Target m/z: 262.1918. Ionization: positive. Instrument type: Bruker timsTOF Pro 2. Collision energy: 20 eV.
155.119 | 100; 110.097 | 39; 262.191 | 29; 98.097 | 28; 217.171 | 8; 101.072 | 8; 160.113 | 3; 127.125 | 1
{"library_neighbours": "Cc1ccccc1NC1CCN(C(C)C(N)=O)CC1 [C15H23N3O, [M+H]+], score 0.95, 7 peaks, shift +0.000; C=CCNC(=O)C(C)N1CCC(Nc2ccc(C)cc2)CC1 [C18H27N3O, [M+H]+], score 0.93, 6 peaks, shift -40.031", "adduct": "[M+H]+", "formula": "C15H23N3O", "fragments": "155.119 C8H15N2O+, 110.097 C7H12N+, 98.097 C6H12N+", "rdbe": "6", "groups": "amide; tertiary amine; aniline nitrogen; benzene ring; piperidine", "smiles": "Cc1ccc(NC2CCN(C(C)C(N)=O)CC2)cc1"}
